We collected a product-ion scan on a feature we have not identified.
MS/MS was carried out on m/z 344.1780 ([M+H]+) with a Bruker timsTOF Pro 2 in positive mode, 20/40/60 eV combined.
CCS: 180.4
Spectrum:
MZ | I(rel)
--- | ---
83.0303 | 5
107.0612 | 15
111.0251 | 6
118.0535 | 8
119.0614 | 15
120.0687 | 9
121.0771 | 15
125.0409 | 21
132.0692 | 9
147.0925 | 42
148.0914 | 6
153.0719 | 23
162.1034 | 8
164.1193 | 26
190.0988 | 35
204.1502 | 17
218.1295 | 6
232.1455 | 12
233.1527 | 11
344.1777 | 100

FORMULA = C19H22FN3O2
GROUPS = amide, benzene ring, piperidine, pyrimidine, aryl fluoride
SMILES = CCC(Oc1ccccc1F)C(=O)N1CCC(c2ccncn2)CC1
